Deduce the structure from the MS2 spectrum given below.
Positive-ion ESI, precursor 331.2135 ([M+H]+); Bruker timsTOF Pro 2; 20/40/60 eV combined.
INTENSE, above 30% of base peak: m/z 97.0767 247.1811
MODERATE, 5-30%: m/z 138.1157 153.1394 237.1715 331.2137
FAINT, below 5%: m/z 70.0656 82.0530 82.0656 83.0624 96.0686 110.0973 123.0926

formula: C18H26N4O2
smiles: Cc1noc(C2CN(CC(C)(C)Oc3ccccc3)CCN2C)n1
